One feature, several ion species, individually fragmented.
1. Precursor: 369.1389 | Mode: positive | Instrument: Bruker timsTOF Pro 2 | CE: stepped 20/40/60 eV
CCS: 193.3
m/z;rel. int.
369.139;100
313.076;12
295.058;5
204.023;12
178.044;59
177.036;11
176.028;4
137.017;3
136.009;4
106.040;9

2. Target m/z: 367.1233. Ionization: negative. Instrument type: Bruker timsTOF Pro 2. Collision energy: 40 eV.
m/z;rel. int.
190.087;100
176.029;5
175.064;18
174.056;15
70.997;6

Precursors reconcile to 368.1316 from 369.1389 as [M+H]+; 368.1306 from 367.1233 as [M-H]-.
formula	C19H20N4O2S
fragments	from the [M+H]+ precursor, 313.076 C15H13N4O2S+, 204.023 C9H6N3OS+, 178.044 C8H8N3S+, 176.028 C8H6N3S+
smiles	Cc1nc(-c2ncccn2)sc1C(=O)Nc1cc(C(C)(C)C)ccc1O
